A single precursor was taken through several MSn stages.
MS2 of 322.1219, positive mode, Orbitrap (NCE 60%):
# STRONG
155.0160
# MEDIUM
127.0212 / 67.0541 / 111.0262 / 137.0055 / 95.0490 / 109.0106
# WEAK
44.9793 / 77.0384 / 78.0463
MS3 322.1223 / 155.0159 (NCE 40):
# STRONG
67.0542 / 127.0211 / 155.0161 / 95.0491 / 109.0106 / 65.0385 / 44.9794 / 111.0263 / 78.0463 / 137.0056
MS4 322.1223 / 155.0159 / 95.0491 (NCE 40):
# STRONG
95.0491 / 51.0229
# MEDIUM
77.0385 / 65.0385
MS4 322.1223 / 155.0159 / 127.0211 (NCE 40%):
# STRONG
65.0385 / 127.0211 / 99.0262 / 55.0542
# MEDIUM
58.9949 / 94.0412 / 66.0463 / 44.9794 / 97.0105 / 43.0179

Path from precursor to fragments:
C15H20N3O3S+, minus C8H13N3O gives C7H7O2S+, minus COS gives C6H7O+
C15H20N3O3S+, minus C8H13N3O gives C7H7O2S+, minus CO gives C6H7OS+
{"adduct": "[M+H]+", "formula": "C15H19N3O3S", "smiles": "Cc1noc(C2CCCN(Cc3cc(C(=O)O)sc3C)C2)n1"}
